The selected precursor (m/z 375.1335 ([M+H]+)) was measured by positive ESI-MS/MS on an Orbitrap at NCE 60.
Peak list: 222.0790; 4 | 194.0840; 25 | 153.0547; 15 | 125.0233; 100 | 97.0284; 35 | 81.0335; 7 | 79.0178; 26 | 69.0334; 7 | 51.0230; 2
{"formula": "C22H18N2O4", "smiles": "CCOC(=O)c1ccc(COc2ccc(-c3cnc4ccccc4n3)cc2)o1", "name": "ethyl 5-{[4-(2-quinoxalinyl)phenoxy]methyl}-2-furoate"}
